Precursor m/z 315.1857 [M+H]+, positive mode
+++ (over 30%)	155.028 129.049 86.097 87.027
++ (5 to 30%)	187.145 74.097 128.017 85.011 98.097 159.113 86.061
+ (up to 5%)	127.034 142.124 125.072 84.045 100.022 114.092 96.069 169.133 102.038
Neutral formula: C14H26N4O2S. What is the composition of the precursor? C14H27N4O2S+. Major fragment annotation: 187.145 C9H19N2O2+; 155.028 C6H7N2OS+; 129.049 C5H9N2S+; 86.097 C5H12N+; 74.097 C4H12N+. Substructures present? alcohol, tertiary amine, urea, thiazole. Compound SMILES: CCN(CC)CCC(CO)NC(=O)Nc1nc(C)c(C)s1. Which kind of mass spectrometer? Bruker timsTOF Pro 2. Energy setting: 60 eV. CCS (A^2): 176.2.
